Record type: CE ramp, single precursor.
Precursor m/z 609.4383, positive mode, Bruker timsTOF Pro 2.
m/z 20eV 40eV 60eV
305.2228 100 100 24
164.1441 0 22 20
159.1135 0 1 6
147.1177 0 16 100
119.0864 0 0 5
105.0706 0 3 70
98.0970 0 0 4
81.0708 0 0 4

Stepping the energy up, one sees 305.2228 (C18H29N2O2+) lose its lead to 147.1177 (C11H15+).
ADDUCT: [2M+H]+
FRAGMENTS: 305.2228 C18H29N2O2+; 164.1441 C11H18N+; 147.1177 C11H15+
FORMULA: C18H28N2O2
SMILES: Cc1cccc(C(C)(C)CNC(=O)NC2CCC(O)CC2)c1
